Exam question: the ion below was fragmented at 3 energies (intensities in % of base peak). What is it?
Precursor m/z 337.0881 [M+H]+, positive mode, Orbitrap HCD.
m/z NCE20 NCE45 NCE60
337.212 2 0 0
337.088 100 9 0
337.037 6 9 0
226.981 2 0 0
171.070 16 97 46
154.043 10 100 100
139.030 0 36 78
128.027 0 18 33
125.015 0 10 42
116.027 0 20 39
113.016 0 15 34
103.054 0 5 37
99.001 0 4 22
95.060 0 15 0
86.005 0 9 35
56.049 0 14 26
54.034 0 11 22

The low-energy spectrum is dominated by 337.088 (C15H18ClN4OS+), the high-energy spectrum by 154.043 (C6H8N3S+).
FRAGMENTS	171.070 C6H11N4S+; 154.043 C6H8N3S+; 139.030 C8H8Cl+; 128.027 C4H6N3S+; 125.015 C7H6Cl+; 116.027 C3H6N3S+; 113.016 C4H5N2S+; 103.054 C8H7+
FORMULA	C15H17ClN4OS
SMILES	Cc1nnc(N2CC(NC(=O)CCc3cccc(Cl)c3)C2)s1
